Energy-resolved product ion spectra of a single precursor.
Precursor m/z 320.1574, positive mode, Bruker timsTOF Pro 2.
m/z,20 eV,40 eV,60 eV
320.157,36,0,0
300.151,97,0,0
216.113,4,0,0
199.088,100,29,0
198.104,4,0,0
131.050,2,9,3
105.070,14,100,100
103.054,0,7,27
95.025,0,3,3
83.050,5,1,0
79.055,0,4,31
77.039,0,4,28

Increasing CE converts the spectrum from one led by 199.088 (C12H11N2O+) to one led by 105.070 (C8H9+).
{"adduct": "[M+H]+", "fragments": "300.151 C17H19FN3O+; 199.088 C12H11N2O+; 105.070 C8H9+; 103.054 C8H7+", "formula": "C17H19F2N3O", "smiles": "C(Cn1ccc(C(=O)NCC2(C(F)F)CC2)n1)c1ccccc1"}
